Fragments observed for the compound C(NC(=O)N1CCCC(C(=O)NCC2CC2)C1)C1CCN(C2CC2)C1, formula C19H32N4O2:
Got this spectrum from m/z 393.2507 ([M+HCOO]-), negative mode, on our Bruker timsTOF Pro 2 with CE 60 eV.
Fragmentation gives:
(112.077) 100 C6H10NO-
(181.134) 69 C10H17N2O-
(197.031) 7
(152.102) 6
CCS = 201.2
